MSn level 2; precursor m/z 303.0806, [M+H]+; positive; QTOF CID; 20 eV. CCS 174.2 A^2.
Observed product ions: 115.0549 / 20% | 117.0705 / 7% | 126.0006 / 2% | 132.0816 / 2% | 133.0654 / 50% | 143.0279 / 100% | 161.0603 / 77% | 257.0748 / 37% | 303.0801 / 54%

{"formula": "C15H14N2O3S", "smiles": "O=C(Cc1cncs1)NC1CC(C(=O)O)c2ccccc21", "name": "3-[2-(1,3-thiazol-5-yl)acetamido]-2,3-dihydro-1H-indene-1-carboxylic acid"}
